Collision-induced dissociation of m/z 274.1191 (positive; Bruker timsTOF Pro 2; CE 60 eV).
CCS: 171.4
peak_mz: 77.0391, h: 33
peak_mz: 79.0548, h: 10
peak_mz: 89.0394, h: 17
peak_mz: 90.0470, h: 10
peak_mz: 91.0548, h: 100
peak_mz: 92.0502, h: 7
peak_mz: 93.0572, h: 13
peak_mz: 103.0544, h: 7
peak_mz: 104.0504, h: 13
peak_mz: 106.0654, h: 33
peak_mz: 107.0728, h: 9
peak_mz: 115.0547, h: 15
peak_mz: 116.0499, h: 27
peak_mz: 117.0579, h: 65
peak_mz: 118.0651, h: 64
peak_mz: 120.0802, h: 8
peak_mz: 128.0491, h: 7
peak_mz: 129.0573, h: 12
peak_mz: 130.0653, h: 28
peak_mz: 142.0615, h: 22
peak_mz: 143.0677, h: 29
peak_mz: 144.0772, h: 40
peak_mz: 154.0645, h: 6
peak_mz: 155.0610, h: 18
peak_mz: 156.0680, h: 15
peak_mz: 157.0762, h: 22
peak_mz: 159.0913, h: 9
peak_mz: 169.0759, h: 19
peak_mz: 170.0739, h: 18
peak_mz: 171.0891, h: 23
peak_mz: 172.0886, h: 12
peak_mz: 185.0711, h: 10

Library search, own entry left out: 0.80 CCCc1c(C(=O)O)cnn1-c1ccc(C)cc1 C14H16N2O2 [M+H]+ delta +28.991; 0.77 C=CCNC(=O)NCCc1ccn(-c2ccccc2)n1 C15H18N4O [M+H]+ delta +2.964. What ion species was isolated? [M+H]+. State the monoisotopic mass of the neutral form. 273.1113. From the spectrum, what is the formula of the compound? C14H15N3O3. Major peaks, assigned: 118.0651 C8H8N+; 117.0579 C8H7N+; 91.0548 C7H7+. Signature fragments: 77.0391 = phenyl. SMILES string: COCC(=O)Nc1ccc(Oc2ncccn2)cc1C.
